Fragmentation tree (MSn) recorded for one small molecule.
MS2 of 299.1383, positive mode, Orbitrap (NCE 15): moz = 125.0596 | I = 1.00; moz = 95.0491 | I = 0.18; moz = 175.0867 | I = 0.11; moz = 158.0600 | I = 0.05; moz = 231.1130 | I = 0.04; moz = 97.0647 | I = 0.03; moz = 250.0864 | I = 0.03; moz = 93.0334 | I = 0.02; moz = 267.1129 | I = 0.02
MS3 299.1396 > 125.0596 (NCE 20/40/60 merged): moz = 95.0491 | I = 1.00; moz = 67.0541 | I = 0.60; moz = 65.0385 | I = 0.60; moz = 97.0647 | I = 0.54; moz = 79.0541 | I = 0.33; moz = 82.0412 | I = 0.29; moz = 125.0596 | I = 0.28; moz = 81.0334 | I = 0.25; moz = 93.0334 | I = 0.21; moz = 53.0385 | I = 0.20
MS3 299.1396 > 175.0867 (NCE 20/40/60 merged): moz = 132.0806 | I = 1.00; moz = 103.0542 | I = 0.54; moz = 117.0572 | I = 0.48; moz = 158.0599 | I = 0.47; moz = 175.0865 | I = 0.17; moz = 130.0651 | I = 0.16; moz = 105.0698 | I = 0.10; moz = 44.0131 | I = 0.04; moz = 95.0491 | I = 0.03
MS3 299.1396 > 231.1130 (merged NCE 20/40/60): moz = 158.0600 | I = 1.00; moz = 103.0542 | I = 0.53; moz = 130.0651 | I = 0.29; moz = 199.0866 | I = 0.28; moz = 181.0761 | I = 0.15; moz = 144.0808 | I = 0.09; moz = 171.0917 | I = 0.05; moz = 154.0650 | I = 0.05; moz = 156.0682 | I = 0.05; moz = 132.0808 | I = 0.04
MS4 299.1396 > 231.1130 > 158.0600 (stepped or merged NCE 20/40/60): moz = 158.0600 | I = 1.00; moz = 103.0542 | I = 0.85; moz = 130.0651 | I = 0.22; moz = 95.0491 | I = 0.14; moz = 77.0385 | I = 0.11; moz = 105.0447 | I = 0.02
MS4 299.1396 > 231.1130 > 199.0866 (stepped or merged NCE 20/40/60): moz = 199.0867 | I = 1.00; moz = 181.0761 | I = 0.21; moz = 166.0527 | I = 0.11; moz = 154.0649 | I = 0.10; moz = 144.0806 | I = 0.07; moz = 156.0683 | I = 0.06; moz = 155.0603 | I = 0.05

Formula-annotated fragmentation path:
C17H19N2O3+ -(C10H10N2O)-> C7H9O2+
C17H19N2O3+ -(C7H8O2)-> C10H11N2O+
C17H19N2O3+ -(C4H4O)-> C13H15N2O2+ -(C3H7NO)-> C10H8NO+
C17H19N2O3+ -(C4H4O)-> C13H15N2O2+ -(CH4O)-> C12H11N2O+
{"adduct": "[M+H]+", "formula": "C17H18N2O3", "smiles": "O(C)CC(NC(=O)c1cc2cccc(C)c2[nH]1)c1ccco1"}
